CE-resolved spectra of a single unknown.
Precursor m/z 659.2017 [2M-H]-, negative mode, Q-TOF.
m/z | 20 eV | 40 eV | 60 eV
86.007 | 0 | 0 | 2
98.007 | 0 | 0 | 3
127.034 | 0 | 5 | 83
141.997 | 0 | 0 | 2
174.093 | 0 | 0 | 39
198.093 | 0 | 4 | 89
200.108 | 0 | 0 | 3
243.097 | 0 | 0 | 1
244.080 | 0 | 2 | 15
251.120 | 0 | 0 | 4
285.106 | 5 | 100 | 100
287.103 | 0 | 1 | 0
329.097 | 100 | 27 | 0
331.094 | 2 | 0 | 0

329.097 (C17H17N2O3S-) rules the low-energy spectrum, and 285.106 (C16H17N2OS-) rules the high-energy one.
{"formula": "C17H18N2O3S", "smiles": "O=C(O)c1csc(CCNC(=O)C2CCc3ccccc3C2)n1"}
